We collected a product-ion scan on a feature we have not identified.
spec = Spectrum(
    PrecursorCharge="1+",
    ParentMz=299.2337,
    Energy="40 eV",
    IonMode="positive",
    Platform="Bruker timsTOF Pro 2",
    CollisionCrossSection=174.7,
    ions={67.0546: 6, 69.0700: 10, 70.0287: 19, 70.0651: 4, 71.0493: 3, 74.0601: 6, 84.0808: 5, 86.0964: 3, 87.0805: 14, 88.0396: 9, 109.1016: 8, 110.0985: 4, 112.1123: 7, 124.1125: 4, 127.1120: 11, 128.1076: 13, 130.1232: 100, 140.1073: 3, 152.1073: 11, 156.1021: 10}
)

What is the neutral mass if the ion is [M+H]+? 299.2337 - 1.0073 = 298.2264 Da.
The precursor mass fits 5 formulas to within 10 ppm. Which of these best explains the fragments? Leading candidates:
C16H30N2O3 +2.6 ppm, 98%
C9H27FN8O2 +7.8 ppm, 49%
C11H28F2N6O -9.5 ppm, 49%
Selected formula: C16H30N2O3 (error +2.6 ppm, RDBE 3).
Observed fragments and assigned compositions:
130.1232 C7H16NO+, loss of C9H15NO2
128.1076 C7H14NO+, loss of C9H17NO2
127.1120 C8H15O+, loss of C8H16N2O2
87.0805 C5H11O+, loss of C11H20N2O2
70.0287 C3H4NO+, loss of C13H27NO2
Answer: C16H30N2O3, CCC1(C)CN(C(=O)NCCCC2CCCCO2)CCO1
